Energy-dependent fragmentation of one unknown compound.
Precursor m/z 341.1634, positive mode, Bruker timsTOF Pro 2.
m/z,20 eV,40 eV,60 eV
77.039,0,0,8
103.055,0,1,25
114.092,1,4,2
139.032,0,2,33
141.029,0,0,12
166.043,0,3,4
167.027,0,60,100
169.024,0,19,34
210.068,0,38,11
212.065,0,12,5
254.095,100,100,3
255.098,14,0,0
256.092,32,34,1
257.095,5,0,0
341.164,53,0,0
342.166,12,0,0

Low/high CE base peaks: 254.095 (C13H17ClNO2+) / 167.027 (C9H8ClO+).
Selected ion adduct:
[M+H]+
Fragment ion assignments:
254.095 C13H17ClNO2+, 210.068 C11H13ClNO+, 167.027 C9H8ClO+, 139.032 C8H8Cl+, 103.055 C8H7+
State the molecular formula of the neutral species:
C17H25ClN2O3
Enter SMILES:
Cc1cc(Cl)c(C(=O)N(CCO)CCN2CCOCC2)cc1C
